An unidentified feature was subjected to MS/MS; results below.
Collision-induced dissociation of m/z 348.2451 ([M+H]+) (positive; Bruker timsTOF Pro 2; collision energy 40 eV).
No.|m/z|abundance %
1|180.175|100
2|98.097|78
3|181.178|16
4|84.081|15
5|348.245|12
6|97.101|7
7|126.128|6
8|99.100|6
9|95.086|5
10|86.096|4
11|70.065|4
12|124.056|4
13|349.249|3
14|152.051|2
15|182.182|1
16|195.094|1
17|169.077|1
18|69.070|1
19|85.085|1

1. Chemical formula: C20H30FN3O
2. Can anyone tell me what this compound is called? 2-{[1-(cyclohexylmethyl)piperidin-4-yl]amino}-2-(4-fluorophenyl)acetamide
3. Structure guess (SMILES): NC(=O)C(NC1CCN(CC2CCCCC2)CC1)c1ccc(F)cc1
